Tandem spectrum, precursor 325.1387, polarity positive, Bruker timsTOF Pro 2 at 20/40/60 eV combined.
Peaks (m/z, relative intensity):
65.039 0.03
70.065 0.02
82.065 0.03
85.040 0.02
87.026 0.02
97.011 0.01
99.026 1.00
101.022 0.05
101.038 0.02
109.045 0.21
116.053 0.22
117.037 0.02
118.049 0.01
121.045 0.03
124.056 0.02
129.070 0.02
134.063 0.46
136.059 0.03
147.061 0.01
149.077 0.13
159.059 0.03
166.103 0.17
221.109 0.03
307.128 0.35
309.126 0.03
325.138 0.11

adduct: [M+H]+
formula: C16H21FN2O2S
name: 3-{[1-(2-fluorophenyl)cyclopropyl]methyl}-1-[(3-hydroxythiolan-3-yl)methyl]urea
smiles: O=C(NCC1(O)CCSC1)NCC1(c2ccccc2F)CC1
